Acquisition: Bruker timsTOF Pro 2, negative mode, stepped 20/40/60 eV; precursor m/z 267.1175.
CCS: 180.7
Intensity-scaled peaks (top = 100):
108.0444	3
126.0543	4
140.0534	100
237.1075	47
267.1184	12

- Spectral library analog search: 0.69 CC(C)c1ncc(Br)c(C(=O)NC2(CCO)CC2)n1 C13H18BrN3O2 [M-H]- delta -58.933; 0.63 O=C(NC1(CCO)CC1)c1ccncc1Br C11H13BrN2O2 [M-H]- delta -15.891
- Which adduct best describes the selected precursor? [M-H]-
- Possible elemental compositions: C13H20N2O2S (+0.8 ppm), C11H22FO4P (+3.0 ppm), C10H22Cl2N4 (+9.8 ppm); 20 CHNOPSFCl formulas within 10 ppm
- Which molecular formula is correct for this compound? C13H20N2O2S
- Formula, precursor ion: C13H19N2O2S-
- Mass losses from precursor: CH2O (formaldehyde) to 237.1075
- Structure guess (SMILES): s1c(C(=O)NC2(CCO)CC2)cnc1C(C)(C)C
- Annotated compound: 2-tert-butyl-N-[1-(2-hydroxyethyl)cyclopropyl]-1,3-thiazole-5-carboxamide
